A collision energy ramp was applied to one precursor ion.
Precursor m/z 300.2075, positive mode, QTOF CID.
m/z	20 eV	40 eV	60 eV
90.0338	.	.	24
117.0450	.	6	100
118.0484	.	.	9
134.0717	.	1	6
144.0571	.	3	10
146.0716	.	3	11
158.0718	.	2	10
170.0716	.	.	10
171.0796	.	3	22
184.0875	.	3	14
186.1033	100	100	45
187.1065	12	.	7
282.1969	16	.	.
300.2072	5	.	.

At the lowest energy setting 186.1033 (C11H12N3+) is the base peak; at the highest, 117.0450 (C7H5N2+) is.
adduct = [M+H]+
formula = C18H25N3O
smiles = Cc1ccc(N2CCCC2C2CCCCC2(C)O)nc1C#N
